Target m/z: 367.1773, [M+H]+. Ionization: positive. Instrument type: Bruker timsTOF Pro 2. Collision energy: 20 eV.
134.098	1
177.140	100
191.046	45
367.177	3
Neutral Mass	366.1692
Formula	C20H22N4O3
Smiles	Cc1ccccc1N1CCN(C(=O)Nc2cc(-c3ccoc3C)on2)CC1
